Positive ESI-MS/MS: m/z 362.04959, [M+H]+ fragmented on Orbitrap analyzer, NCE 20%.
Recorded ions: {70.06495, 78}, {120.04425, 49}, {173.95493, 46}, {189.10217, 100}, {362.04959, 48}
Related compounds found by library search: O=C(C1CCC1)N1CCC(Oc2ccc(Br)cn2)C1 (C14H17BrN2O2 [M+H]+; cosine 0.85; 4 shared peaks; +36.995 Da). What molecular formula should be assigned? C16H16BrN3O2. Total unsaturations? 10. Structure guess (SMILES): O=C(Cc1cccnc1)N1CCC(Oc2ccncc2Br)C1.
